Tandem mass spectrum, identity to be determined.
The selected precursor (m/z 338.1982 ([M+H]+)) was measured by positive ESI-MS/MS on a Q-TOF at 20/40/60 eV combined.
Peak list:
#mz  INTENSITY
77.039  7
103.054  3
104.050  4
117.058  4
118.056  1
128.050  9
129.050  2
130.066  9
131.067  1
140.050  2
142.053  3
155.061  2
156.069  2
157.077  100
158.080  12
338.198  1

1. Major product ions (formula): 157.077 C10H9N2+; 142.053 C9H6N2+; 128.050 C9H6N+; 77.039 C6H5+
2. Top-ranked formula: C19H23N5O
3. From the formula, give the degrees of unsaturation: 11
4. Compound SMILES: c1ccc(-n2cc(Cn3nccc3NCC3CCOCC3)cn2)cc1
5. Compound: N-[(oxan-4-yl)methyl]-1-[(1-phenyl-1H-pyrazol-4-yl)methyl]-1H-pyrazol-5-amine
